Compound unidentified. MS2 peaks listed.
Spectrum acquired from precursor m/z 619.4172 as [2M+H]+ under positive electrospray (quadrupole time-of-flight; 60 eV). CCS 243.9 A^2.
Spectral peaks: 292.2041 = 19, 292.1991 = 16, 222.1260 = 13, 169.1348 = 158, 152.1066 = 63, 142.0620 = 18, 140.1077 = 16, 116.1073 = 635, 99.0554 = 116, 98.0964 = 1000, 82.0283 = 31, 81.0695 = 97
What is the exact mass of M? 309.2052
Which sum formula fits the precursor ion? C32H55N6O6+
Calculated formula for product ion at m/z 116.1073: C6H14NO+
Give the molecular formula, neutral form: C16H27N3O3
Identify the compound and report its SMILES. C1(O)CCCCC1NC(=O)NCc1cc(C(CC)CC)no1
Title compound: 1-(2-hydroxycyclohexyl)-3-{[3-(pentan-3-yl)-1,2-oxazol-5-yl]methyl}urea
